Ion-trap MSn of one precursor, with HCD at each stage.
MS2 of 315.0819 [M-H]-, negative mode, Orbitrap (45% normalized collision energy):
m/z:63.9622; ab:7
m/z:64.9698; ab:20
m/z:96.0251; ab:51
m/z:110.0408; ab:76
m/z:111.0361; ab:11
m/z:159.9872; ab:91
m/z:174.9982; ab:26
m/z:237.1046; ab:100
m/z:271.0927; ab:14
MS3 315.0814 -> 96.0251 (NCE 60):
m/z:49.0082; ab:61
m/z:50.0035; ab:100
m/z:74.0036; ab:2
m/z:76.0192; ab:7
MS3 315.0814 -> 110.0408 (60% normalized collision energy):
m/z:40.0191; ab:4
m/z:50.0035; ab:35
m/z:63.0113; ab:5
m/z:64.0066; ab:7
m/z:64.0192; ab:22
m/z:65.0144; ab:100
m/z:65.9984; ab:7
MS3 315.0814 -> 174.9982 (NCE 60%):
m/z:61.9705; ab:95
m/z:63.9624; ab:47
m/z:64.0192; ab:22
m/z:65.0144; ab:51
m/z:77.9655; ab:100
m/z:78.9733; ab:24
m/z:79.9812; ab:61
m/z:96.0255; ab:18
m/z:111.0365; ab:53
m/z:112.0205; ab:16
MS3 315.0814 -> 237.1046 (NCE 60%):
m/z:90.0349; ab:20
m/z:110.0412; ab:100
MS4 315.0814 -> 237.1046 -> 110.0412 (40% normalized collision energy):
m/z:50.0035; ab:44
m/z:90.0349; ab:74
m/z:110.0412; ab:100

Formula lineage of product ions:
C13H16FN2O4S- -(C8H13NO4S)-> C5H3FN-
C13H16FN2O4S- -(C8H12O2)-> C5H4FN2O2S-
1. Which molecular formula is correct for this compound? C13H17FN2O4S
2. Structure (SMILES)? CCC1(C(=O)O)CCN(S(=O)(=O)c2cncc(F)c2)CC1
